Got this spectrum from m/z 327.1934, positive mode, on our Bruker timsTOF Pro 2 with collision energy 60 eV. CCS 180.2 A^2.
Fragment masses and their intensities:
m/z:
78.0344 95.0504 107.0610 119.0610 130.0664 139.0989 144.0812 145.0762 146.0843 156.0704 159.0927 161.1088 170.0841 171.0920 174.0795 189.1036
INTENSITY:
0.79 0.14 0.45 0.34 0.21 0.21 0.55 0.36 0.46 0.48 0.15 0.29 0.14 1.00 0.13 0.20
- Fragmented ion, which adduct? [M+H]+
- From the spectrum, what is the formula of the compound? C17H22N6O
- SMILES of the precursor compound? Cc1nnc(NC(=O)C2CN(c3ccccn3)CC2C)n1C1CC1
